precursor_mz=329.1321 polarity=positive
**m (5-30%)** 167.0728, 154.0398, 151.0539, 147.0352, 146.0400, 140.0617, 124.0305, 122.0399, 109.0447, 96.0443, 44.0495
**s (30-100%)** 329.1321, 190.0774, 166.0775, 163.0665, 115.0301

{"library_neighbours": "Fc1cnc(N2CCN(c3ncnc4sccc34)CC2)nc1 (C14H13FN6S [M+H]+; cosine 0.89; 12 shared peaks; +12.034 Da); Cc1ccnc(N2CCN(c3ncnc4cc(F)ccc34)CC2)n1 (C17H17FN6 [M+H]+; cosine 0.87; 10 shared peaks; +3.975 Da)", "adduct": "[M+H]+", "neutral_mass": "328.1248", "formula": "C16H14F2N6", "fragments": "190.0774 C10H9FN3+; 167.0728 C7H8FN4+; 166.0775 C8H9FN3+; 147.0352 C8H4FN2+; 140.0617 C6H7FN3+", "smiles": "c1(N2CCN(c3ncnc4ccc(F)cc34)CC2)ncc(F)cn1", "instrument": "Orbitrap ID-X, MSn scans merged into one pseudo-MS2", "collision_energy": "merged NCE 20/40/45/60"}
